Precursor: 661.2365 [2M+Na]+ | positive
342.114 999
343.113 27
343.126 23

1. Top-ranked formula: C15H15F2N5O
2. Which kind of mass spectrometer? Bruker timsTOF Pro 2
3. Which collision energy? 20 eV
